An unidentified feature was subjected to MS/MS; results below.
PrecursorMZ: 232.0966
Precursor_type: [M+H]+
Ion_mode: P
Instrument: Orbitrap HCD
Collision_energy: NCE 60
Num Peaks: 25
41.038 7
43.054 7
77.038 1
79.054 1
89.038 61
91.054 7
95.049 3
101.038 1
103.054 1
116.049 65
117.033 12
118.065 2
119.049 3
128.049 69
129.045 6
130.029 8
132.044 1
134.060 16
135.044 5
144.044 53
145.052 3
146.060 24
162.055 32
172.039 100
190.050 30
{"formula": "C13H13NO3", "smiles": "CC(C)n1cc(C(=O)O)c2ccccc2c1=O"}
